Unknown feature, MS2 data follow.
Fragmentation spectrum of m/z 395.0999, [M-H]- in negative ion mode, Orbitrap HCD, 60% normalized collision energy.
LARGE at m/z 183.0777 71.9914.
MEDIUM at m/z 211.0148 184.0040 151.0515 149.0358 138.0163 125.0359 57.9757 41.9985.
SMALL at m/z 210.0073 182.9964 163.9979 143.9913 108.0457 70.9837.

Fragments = 183.0777 C8H11N2O3-, 151.0515 C7H7N2O2-, 149.0358 C7H5N2O2-, 125.0359 C5H5N2O2-, 41.9985 CNO-
Formula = C17H18F2N4O3S
Rdbe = 10
Groups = amide; methoxy; tertiary amine; benzene ring; pyrrolidine; thiazole; aryl fluoride
Smiles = COC1CC(C(N)=O)N(CC(=O)Nc2nc(-c3ccc(F)c(F)c3)cs2)C1
